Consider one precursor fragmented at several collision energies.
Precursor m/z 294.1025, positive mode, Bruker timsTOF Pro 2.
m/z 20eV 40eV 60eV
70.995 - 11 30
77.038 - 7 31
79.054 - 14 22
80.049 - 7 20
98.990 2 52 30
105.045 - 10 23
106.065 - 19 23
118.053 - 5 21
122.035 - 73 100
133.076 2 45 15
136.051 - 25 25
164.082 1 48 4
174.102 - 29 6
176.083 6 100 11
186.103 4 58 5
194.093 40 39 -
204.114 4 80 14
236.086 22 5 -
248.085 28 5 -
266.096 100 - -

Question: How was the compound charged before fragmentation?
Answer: [M+H]+
Question: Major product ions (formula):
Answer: 194.093 C9H12N3O2+; 176.083 C9H10N3O+; 164.082 C8H10N3O+; 136.051 C6H6N3O+; 133.076 C8H9N2+; 122.035 C5H4N3O+; 118.053 C7H6N2+; 106.065 C7H8N+
Question: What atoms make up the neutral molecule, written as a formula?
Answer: C12H15N5O2S
Question: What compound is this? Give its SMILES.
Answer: Cc1nnsc1C(=O)Nc1cc(C2CCOCC2)[nH]n1
Question: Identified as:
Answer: 4-methyl-N-[5-(oxan-4-yl)-1H-pyrazol-3-yl]-1,2,3-thiadiazole-5-carboxamide
